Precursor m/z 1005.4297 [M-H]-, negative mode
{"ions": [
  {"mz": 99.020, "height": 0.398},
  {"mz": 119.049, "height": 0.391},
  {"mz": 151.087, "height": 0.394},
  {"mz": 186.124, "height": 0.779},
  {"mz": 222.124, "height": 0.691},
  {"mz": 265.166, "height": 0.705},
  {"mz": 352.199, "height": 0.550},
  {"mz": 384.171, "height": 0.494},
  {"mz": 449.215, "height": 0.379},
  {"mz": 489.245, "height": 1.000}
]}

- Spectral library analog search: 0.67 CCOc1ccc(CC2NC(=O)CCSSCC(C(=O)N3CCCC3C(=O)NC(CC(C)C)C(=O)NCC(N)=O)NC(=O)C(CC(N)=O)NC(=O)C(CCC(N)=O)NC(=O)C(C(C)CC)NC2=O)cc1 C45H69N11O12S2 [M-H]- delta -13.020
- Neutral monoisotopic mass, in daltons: 1006.4365
- Neutral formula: C43H66N12O12S2
- Product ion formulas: 151.087 C8H11N2O-; 99.020 C3H3N2O2-
- Compound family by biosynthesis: Amino acids and Peptides; Oligopeptides
- Proposed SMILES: CCC(C)C1NC(=O)C(Cc2ccc(O)cc2)NC(=O)C(N)CSSCC(C(=O)N2CCCC2C(=O)NC(CC(C)C)C(=O)NCC(N)=O)NC(=O)C(CC(N)=O)NC(=O)C(CCC(N)=O)NC1=O
- Name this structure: oxystin
- What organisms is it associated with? Oxystelma esculentum
- MS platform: Orbitrap ID-X
- Energy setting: stepped or merged NCE 20/30/60
